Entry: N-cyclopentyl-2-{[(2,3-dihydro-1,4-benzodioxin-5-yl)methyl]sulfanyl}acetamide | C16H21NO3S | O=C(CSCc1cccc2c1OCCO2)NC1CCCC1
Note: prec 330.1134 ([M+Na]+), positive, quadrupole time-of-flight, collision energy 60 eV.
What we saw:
# S [> 30 %]
149.0609 [C9H9O2+] 120.0548 [C6H9NaO+] 148.9541
# M [5–30 %]
132.0554 [C7H9NaO+]
